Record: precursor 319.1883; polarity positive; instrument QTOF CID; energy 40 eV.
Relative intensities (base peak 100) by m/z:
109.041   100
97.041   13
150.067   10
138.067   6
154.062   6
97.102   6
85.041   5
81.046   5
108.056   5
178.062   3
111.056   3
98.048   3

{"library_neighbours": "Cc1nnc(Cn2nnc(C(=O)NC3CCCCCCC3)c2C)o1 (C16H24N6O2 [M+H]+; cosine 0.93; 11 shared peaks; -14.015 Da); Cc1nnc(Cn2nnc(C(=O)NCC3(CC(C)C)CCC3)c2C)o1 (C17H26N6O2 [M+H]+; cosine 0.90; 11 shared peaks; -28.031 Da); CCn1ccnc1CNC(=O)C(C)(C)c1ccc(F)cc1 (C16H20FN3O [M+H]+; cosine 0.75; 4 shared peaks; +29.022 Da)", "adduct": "[M+H]+", "neutral_mass": "318.1804", "candidate_formulas": "C15H22N6O2 (+1.9 ppm), C15H30N2OS2 (+3.4 ppm), C12H26N6O2S (-8.7 ppm), C10H20F2N10 (-9.5 ppm); 24 CHNOPSFCl formulas within 10 ppm", "formula": "C15H22N6O2", "groups": "amide", "smiles": "Cc1nnc(Cn2nnc(C(=O)NC(C)C3CCCC3)c2C)o1"}
